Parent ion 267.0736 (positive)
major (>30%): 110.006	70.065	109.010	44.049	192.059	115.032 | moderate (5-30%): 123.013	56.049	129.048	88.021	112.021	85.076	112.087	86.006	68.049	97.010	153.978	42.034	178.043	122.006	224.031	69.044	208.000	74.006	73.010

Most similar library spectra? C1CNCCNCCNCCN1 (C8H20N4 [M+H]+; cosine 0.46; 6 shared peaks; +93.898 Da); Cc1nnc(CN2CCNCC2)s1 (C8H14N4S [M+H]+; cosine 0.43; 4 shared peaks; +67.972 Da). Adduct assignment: [M+H]+. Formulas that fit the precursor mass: C11H14N4S2 (+1.3 ppm), C10H16ClFN2OS (+2.8 ppm), C9H16FN2O2PS (+3.4 ppm), C10H10N4O5 (+4.5 ppm), C8H7FN8O2 (-4.8 ppm); 16 CHNOPSFCl formulas within 5 ppm. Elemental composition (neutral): C11H14N4S2. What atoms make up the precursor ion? C11H15N4S2+. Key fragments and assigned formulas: 192.059 C9H10N3S+; 123.013 C6H5NS+; 115.032 C4H7N2S+; 110.006 C5H4NS+; 109.010 C6H5S+; 70.065 C4H8N+; 56.049 C3H6N+; 44.049 C2H6N+. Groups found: secondary amine, thioether, piperazine, thiophene. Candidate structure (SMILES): c1csc(C2=NN=C(N3CCNCC3)SC2)c1. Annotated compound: ZERENEX ZXG007313. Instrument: Orbitrap ID-X. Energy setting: NCE 60.
